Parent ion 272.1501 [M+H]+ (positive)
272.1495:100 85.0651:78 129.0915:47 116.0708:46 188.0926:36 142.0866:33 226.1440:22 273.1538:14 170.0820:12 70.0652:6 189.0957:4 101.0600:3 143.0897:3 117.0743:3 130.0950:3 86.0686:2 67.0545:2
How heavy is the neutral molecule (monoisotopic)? 271.1420. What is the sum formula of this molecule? C13H21NO5. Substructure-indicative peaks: 70.0652 = pyrrolinium (proline/pyrrolidine immonium). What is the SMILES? CC(OCC1CCCO1)C(=O)N1CCCC1C(=O)O. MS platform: Bruker timsTOF Pro 2. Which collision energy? 20 eV.
